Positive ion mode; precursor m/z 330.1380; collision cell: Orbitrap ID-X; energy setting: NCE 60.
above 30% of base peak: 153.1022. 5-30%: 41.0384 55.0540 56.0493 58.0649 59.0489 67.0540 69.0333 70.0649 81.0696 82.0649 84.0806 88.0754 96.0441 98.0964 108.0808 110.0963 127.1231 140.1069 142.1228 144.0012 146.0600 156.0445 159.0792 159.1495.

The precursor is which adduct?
[M+H]+
Anyone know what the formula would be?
C15H21ClFN3O2
Assigned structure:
COCCN1CCC(CNC(=O)Nc2ccc(F)c(Cl)c2)C1
